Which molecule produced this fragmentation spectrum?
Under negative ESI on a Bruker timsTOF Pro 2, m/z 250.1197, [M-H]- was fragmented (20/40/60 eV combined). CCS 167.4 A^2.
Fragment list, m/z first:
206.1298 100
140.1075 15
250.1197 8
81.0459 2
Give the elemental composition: C12H17N3O3
Annotated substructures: carboxylic acid, amide, pyrazole
Please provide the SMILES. C1CCCC(NC(=O)Cn2cc(C(=O)O)cn2)C1
